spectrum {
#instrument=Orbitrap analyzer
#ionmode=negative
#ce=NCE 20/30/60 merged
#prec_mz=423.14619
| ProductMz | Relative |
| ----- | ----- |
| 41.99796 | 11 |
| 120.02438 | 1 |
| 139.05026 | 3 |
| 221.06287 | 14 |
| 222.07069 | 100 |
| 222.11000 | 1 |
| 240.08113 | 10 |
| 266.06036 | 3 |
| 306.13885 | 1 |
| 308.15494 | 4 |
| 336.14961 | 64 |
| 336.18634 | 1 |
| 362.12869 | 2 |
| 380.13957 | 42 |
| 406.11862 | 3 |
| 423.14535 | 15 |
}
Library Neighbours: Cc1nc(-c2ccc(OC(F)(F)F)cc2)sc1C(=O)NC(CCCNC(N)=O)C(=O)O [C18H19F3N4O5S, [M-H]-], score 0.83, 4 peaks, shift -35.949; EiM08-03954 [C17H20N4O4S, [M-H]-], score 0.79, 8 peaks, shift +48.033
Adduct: [M-H]-
Neutral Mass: 424.1547
Formula: C22H21FN4O4
Precursor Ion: C22H20FN4O4-
Fragments: 380.13957 C21H19FN3O3-, 336.14961 C20H19FN3O-, 308.15494 C19H19FN3-, 222.07069 C15H9FN-, 41.99796 CNO-
Neutral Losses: CHNO (isocyanic acid) to 380.13957
Smiles: NC(=O)NCCCC(NC(=O)c1cc(-c2ccc(F)cc2)nc2ccccc12)C(=O)O
Name: EiM08-22274
